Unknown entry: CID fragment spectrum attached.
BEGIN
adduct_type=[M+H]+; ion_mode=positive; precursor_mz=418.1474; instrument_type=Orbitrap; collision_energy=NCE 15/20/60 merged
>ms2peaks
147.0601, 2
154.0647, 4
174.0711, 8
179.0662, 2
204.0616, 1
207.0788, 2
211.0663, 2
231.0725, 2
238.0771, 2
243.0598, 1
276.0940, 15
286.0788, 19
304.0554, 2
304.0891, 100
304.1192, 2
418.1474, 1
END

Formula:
C23H17F2N5O
Proper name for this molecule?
7-(difluoromethyl)-3-[(2-methyl-1H-benzimidazol-1-yl)carbonyl]-5-(4-methylphenyl)pyrazolo[1,5-a]pyrimidine
Predicted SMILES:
Cc1ccc(-c2cc(C(F)F)n3ncc(C(=O)n4c(C)nc5ccccc54)c3n2)cc1
